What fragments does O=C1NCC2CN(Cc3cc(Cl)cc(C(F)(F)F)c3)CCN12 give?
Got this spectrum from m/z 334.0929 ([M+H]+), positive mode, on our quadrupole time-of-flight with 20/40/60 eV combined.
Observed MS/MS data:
large [>30%]: 334.095 [C14H16ClF3N3O+]	193.004 [C8H5ClF3+]
medium [5-30%]: 143.007	158.035	140.083 [C6H10N3O+]
small [<5%]: 99.056 [C4H7N2O+]	138.028	111.056 [C5H7N2O+]
CCS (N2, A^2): 177.5
